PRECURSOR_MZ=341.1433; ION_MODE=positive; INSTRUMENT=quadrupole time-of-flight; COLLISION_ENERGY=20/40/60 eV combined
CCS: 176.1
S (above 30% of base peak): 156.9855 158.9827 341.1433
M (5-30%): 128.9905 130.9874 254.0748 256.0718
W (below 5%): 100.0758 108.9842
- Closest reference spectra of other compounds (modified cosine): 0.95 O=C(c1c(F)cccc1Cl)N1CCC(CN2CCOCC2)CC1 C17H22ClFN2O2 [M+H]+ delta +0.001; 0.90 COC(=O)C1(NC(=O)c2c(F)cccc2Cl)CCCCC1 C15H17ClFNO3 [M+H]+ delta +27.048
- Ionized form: [M+H]+
- Theoretical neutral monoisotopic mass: 340.1354
- Which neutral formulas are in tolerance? C10H16N10O4 (+1.2 ppm), C17H22ClFN2O2 (+1.9 ppm), C13H24O10 (-2.7 ppm), C12H22F2N4O3S (-6.0 ppm); 58 CHNOPSFCl formulas within 10 ppm
- Elemental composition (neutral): C17H22ClFN2O2
- Elemental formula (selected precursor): C17H23ClFN2O2+
- Informative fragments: 100.0758 = methylene-morpholinium
- SMILES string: O=C(c1cc(Cl)ccc1F)N1CCC(CN2CCOCC2)CC1
